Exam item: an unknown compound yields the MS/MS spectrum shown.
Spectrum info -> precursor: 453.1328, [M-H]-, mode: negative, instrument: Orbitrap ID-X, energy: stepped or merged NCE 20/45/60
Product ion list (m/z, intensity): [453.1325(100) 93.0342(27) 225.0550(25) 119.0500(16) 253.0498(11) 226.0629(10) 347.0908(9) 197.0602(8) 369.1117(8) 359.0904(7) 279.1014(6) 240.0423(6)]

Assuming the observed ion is [M-H]-, M is 453.1328 + 1.0073 = 454.1401 Da.
How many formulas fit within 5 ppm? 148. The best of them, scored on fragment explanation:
C21H19FN6O5 0.0 ppm, 100%
C22H31O4PS2 -0.1 ppm, 100%
C18H24Cl2N8O2 +0.3 ppm, 100%
C28H22O6 -3.4 ppm, 100%
Coverage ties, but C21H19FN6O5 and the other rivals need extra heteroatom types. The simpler C28H22O6 is right (-3.4 ppm; RDBE 18).
Product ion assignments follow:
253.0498 C15H9O4-, loss of C13H12O2
226.0629 C14H10O3-, loss of C14H11O3
225.0550 C14H9O3-, loss of C14H12O3
119.0500 C8H7O-, loss of C20H14O5
93.0342 C6H5O-, loss of C22H16O5
The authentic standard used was Epsilon-viniferin, C28H22O6, SMILES Oc1ccc(C=Cc2cc(O)cc3c2C(c2cc(O)cc(O)c2)C(c2ccc(O)cc2)O3)cc1.
What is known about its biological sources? Vitis vinifera, Gnetum parvifolium, Vitis heyneana, Gnetum latifolium, among others
